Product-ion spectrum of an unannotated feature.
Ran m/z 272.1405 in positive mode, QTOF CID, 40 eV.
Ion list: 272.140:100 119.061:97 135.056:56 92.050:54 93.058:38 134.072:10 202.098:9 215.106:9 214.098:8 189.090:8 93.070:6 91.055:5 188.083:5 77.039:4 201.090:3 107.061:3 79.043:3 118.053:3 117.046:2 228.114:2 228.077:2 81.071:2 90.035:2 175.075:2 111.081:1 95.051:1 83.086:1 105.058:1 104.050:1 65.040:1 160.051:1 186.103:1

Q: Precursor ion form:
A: [M+H]+
Q: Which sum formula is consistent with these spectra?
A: C15H17N3O2
Q: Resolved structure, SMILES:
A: CC1(c2nc(Cc3cccnc3)no2)CC2CCC1O2
